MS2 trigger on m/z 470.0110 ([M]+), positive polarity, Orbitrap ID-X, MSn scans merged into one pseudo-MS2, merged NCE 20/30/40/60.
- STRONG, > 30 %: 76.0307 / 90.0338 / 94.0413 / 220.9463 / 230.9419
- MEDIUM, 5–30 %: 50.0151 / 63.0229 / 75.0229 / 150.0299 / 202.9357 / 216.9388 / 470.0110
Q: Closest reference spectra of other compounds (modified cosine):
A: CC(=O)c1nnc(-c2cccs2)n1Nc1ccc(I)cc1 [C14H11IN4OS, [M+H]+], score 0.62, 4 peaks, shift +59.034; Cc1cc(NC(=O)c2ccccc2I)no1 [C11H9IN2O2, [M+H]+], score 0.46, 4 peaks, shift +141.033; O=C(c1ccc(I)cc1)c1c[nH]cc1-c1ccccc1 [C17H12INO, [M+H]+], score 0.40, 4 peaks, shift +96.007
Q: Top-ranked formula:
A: C19H13IN5O2+
Q: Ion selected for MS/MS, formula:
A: C19H13IN5O2+
Q: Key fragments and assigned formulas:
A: 202.9357 C6H4I+, 90.0338 C6H4N+, 76.0307 C6H4+, 75.0229 C6H3+
Q: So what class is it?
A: Organoheterocyclic compounds > Azoles > Tetrazoles
Q: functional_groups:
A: nitro; benzene ring
Q: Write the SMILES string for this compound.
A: O=[N+]([O-])c1ccc(-[n+]2nc(-c3ccccc3)nn2-c2ccc(I)cc2)cc1
Q: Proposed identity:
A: Iodonitrotetrazolium
